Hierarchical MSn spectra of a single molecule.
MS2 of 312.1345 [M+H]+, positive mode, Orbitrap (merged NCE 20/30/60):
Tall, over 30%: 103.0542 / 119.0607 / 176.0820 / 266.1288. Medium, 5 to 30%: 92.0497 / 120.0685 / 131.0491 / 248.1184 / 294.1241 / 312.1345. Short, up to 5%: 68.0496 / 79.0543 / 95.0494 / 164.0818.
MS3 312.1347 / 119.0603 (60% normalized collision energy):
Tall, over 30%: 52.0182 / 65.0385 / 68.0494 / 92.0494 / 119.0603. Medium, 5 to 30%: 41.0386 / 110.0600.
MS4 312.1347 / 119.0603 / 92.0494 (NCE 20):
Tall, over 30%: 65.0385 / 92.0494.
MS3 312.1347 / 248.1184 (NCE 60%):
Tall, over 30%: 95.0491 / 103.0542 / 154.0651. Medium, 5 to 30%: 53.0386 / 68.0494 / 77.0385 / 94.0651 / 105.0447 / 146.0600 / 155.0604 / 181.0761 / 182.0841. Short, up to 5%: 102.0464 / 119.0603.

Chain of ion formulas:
C17H18N3O3+, minus C10H11NO3 gives C7H7N2+, minus CHN gives C6H6N+
C17H18N3O3+, minus CH4O3 gives C16H14N3+
FORMULA	C17H17N3O3
SMILES	O=C(NCC(C(=O)O)c1ccccc1)c1ccnc(C2CC2)n1
